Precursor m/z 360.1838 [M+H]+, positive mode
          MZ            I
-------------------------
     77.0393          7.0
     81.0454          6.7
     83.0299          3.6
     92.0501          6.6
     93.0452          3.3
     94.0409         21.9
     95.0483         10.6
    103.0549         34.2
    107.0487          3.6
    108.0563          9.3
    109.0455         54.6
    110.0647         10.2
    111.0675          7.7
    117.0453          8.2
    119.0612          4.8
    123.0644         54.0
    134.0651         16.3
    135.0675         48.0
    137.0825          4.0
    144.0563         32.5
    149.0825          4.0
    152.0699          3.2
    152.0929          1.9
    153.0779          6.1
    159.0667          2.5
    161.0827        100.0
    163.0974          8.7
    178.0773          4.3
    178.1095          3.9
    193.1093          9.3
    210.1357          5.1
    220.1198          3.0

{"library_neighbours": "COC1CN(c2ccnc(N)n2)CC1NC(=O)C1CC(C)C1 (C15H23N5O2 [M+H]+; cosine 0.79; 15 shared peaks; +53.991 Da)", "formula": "C18H22FN5O2", "precursor_ion": "C18H23FN5O2+", "smiles": "COC1CN(c2ccnc(N)n2)CC1NC(=O)CCc1ccccc1F", "name": "rac-N-[(3R,4S)-1-(2-aminopyrimidin-4-yl)-4-methoxypyrrolidin-3-yl]-3-(2-fluorophenyl)propanamide", "instrument": "Bruker timsTOF Pro 2", "collision_energy": "60 eV", "ccs": "186.9"}
